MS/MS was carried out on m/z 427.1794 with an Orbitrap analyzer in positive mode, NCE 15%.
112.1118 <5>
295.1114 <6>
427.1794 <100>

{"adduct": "[M+H]+", "candidate_formulas": "C22H26N4O3S (-1.0 ppm), C16H25F3N4O6 (-1.2 ppm), C20H31N2O4PS (-4.9 ppm); 84 CHNOPSFCl formulas within 5 ppm", "formula": "C22H26N4O3S", "smiles": "CCN1CCCC1CNS(=O)(=O)c1ccccc1-c1nc(-c2ccc(C)cc2)no1", "name": "N-[(1-ETHYLPYRROLIDIN-2-YL)METHYL]-2-[3-(4-METHYLPHENYL)-1,2,4-OXADIAZOL-5-YL]BENZENE-1-SULFONAMIDE"}
